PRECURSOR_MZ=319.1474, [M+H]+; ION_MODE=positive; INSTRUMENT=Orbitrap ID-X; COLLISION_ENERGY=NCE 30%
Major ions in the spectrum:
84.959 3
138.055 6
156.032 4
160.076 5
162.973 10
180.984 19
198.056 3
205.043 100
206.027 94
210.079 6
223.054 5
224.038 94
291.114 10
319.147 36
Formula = C17H22N2O2S
Name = N-CYCLOHEPTYL-2,5-DIMETHYL-4-OXO-4H,5H-THIENO[3,2-C]PYRIDINE-3-CARBOXAMIDE
Smiles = Cc1sc2ccn(C)c(=O)c2c1C(=O)NC1CCCCCC1
